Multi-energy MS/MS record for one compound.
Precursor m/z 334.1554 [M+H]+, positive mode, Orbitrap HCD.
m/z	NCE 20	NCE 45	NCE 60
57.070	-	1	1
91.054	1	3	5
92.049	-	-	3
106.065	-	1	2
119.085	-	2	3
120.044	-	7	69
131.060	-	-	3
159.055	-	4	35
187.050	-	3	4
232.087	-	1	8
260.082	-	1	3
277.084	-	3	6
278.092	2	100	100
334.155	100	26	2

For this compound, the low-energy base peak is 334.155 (C20H20N3O2+) and the high-energy base peak is 278.092 (C16H12N3O2+).
{"fragments": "278.092 C16H12N3O2+", "formula": "C20H19N3O2", "smiles": "CCCCn1c(=O)c(-c2nc3ccccc3[nH]2)c(O)c2ccccc21"}
